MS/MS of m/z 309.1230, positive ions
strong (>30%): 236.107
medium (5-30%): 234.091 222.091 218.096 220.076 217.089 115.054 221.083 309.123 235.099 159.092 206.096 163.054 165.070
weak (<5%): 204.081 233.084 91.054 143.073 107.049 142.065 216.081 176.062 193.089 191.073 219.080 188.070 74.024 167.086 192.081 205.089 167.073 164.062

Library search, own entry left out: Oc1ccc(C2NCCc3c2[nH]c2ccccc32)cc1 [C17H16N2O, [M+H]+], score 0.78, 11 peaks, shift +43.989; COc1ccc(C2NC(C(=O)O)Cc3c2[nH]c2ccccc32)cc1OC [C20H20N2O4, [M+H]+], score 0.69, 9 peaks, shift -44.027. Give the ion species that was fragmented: [M+H]+. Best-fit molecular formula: C18H16N2O3. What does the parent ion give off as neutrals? C2H5NO2 (glycine) to 234.091. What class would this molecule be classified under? Alkaloids and derivatives > Harmala alkaloids. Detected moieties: carboxylic acid; phenol; secondary amine; benzene ring; indole. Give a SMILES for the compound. O=C(O)C1Cc2c([nH]c3ccccc23)C(c2ccc(O)cc2)N1. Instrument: Orbitrap ID-X, MSn scans merged into one pseudo-MS2. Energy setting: stepped or merged NCE 20/30/40/60.
